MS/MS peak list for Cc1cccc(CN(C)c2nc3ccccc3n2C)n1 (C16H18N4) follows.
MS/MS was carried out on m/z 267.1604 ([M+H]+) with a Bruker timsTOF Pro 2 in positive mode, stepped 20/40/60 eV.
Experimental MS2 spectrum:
[267.162,100] C16H19N4+|[252.138,3] C15H16N4+|[161.095,18] C9H11N3+|[160.088,17] C9H10N3+|[146.072,19] C8H8N3+|[144.069,6] C9H8N2+|[133.077,8] C8H9N2+|[132.069,9] C8H8N2+|[131.061,16] C8H7N2+|[119.061,10] C7H7N2+|[107.074,5] C7H9N+|[106.066,3] C7H8N+
CCS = 159.1
